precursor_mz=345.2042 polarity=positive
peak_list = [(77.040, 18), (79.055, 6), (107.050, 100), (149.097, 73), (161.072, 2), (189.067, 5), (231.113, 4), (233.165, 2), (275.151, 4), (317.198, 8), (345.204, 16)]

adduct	[M+H]+
candidate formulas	C17H24N6O2 (+2.5 ppm), C12H25ClN10 (+5.0 ppm), C12H24F4N6O (+6.3 ppm), C15H23F3N6 (+9.6 ppm); 38 CHNOPSFCl formulas within 10 ppm
formula	C17H24N6O2
rdbe	9
name	1-(4-{[3-(propan-2-yloxy)phenyl]methyl}piperazin-1-yl)-2-(1H-1,2,3,4-tetrazol-1-yl)ethan-1-one
smiles	CC(C)Oc1cccc(CN2CCN(C(=O)Cn3cnnn3)CC2)c1
instrument	Bruker timsTOF Pro 2
collision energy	20/40/60 eV combined
ccs	184.2
